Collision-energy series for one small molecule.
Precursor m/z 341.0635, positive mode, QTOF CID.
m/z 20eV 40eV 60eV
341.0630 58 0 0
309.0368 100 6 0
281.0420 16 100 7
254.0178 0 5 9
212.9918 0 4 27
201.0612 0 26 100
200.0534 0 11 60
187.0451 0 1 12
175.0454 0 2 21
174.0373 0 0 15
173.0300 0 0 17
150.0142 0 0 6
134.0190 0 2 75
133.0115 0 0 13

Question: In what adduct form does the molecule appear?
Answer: [M+H]+
Question: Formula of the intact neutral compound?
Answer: C14H16N2O4S2
Question: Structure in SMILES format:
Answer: COC(=O)CCCc1nc(-c2ccc(S(N)(=O)=O)cc2)cs1
